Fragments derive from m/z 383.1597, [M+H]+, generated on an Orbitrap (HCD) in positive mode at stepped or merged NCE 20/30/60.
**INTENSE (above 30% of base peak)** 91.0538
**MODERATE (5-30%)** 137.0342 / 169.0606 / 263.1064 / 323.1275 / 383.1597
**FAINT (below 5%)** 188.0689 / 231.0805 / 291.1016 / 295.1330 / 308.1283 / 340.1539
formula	C21H22N2O5
groups	ester; methoxy; urea; benzene ring
smiles	COC(=O)C1=C(C)NC(=O)NC1c1ccc(OCc2ccccc2)c(OC)c1
